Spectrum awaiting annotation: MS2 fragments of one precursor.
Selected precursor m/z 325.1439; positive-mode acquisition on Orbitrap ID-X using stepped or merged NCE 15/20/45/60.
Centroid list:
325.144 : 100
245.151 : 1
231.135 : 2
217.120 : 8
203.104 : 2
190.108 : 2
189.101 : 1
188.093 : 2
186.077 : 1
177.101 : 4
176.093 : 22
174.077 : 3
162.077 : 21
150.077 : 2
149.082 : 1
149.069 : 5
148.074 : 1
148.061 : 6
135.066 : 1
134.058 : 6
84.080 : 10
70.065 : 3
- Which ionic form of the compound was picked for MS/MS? [M+H]+
- What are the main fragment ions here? 217.120 C10H13N6+, 177.101 C8H11N5+, 176.093 C8H10N5+, 162.077 C7H8N5+, 149.069 C6H7N5+, 148.061 C6H6N5+, 134.058 C6H6N4+, 84.080 C5H10N+
- what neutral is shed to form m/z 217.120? C3H8O2S
- Which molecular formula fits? C13H20N6O2S
- What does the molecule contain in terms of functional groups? aniline nitrogen, sulfonamide, piperidine, imidazole, pyrimidine
- SMILES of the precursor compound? CN(C1CCN(c2ncnc3ncn(C)c23)CC1)S(C)(=O)=O
